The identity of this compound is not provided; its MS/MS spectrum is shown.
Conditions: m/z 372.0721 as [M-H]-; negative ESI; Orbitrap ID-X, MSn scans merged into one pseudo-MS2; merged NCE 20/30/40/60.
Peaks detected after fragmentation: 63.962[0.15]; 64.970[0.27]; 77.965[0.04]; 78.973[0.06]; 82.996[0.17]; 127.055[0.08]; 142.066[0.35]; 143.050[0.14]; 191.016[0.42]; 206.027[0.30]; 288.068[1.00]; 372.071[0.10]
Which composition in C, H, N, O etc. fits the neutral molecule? C19H19NO3S2
Structure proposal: O=S(=O)(NCC(O)(c1cccs1)C1CC1)c1cccc2ccccc12
